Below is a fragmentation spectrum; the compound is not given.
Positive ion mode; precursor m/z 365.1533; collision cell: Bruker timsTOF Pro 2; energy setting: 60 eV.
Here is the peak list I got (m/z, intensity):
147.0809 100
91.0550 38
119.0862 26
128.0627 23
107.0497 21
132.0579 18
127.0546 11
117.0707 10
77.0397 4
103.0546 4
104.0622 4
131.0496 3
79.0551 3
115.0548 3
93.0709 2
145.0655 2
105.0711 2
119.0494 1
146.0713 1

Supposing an [M+H]+ ion, M works out to 365.1533 - 1.0073 = 364.1460 Da.
Formula: C18H24N2O4S, +0.9 ppm, RDBE 8 (one of 90 candidates at 10 ppm).
My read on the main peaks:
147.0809 C10H11O+, loss of C8H14N2O3S
132.0579 C9H8O+, loss of C9H17N2O3S
128.0627 C10H8+, loss of C8H17N2O4S
127.0546 C10H7+, loss of C8H18N2O4S
119.0862 C9H11+, loss of C9H14N2O4S
117.0707 C9H9+, loss of C9H16N2O4S
107.0497 C7H7O+, loss of C11H18N2O3S; hydroxybenzyl
91.0550 C7H7+, loss of C11H18N2O4S; benzyl/tropylium
77.0397 C6H5+, loss of C12H20N2O4S; phenyl
Possible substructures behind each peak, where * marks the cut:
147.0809 *CCc1ccc2c(c1)CCO2
132.0579 *Cc1ccc2c(c1)CCO2
The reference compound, S(=O)(=O)(CCc1ccc2c(c1)CCO2)N1CC2CCCC2C1C(N)=O, has the formula C18H24N2O4S.
